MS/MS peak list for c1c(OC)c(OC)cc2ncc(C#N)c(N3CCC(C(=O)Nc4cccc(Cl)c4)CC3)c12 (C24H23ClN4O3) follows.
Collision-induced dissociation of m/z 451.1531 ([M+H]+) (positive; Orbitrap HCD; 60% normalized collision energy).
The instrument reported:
67.054: 22.1% "C5H7+"
69.069: 52.7% "C5H9+"
126.010: 38.5% "C6H5ClN+"
154.005: 60.9% "C7H5ClNO+"
205.144: 22.1%
214.061: 20.5% "C11H8N3O2+"
222.068: 65.0% "C12H13ClNO+"
226.061: 42.9% "C12H8N3O2+"
230.092: 100.0% "C12H12N3O2+"
242.092: 34.4% "C13H12N3O2+"
282.124: 24.6% "C16H16N3O2+"
451.153: 16.8% "C24H24ClN4O3+"
